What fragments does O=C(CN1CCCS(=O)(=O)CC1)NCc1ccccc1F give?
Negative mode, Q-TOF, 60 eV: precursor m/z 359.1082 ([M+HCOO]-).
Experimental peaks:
big peaks [> 30 %]	63.9627, 90.9852
mid-size peaks [5–30 %]	75.0245, 76.0270, 95.0292, 133.0684
